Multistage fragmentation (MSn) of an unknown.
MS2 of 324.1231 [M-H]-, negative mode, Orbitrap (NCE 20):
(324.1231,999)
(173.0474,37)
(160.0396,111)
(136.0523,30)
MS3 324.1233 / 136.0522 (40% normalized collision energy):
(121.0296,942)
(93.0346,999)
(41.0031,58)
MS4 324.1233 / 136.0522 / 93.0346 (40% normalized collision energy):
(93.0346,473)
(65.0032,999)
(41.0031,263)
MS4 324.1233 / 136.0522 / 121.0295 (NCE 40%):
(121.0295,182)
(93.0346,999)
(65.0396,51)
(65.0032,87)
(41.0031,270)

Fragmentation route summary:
C19H18NO4-, minus C11H10NO2 gives C8H8O2-, minus C2H3O gives C6H5O-
C19H18NO4-, minus C11H10NO2 gives C8H8O2-, minus CH3 gives C7H5O2-
formula	C19H19NO4
smiles	COc1ccc(CCNc2cc(=O)oc3ccccc23)cc1OC
